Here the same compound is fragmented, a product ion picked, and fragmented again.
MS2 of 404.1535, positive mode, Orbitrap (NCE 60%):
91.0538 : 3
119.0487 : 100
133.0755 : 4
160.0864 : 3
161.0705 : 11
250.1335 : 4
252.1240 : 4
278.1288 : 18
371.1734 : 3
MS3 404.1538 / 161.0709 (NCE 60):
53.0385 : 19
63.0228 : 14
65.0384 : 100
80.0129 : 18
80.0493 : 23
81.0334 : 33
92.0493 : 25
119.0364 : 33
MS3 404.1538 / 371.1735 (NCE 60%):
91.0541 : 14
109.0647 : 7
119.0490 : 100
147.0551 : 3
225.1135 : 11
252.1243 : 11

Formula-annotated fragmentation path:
C22H22N5OS+, minus HS gives C22H21N5O+
Question: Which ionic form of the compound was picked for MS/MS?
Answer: [M+H]+
Question: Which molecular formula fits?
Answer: C22H21N5OS
Question: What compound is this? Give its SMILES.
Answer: Cc1ccc(C(=O)Nc2ccc3c(c2)nc(CSc2nccc(C)n2)n3C)cc1
Question: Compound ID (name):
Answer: 4-methyl-N-(1-methyl-2-{[(4-methyl-2-pyrimidinyl)sulfanyl]methyl}-1H-benzimidazol-5-yl)benzamide
